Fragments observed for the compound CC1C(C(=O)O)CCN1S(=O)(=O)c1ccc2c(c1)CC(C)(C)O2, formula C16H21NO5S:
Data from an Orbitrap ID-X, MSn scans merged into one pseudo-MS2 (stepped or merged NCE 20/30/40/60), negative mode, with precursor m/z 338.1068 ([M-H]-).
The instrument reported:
338.1066   9, 294.1169   100, 226.0545   59, 211.0434   66, 147.0817   24, 146.0738   2, 79.9812   9, 78.9734   9, 77.9655   9, 64.9702   6, 63.9624   30, 61.9706   6
